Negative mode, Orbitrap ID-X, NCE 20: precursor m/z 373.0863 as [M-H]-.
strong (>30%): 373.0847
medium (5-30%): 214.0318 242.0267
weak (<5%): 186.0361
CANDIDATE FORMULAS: C18H18N2O5S (-0.2 ppm), C20H15N4O2P (+0.8 ppm), C21H14F4O2 (+1.6 ppm), C19H11FN6O2 (+2.2 ppm), C15H25ClF2O2S2 (-4.5 ppm); 78 CHNOPSFCl formulas within 5 ppm
FORMULA: C18H18N2O5S
RDBE: 11
GROUPS: lactam; ketone; alcohol; pyridine; thiophene
SMILES: O=C(C1=C(O)C(=O)N(CCOCCO)C1c1ccccn1)c1cccs1
